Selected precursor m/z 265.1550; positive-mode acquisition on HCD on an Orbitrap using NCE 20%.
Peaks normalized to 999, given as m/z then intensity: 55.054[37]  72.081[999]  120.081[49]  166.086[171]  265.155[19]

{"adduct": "[M+H]+", "formula": "C14H20N2O3", "class": "Carboxylic acids and derivatives / Amino acids, peptides, and analogues", "groups": "carboxylic acid, amide, primary amine, benzene ring", "name": "H-val-phe-oh", "smiles": "CC(C)C(N)C(=O)NC(Cc1ccccc1)C(=O)O"}
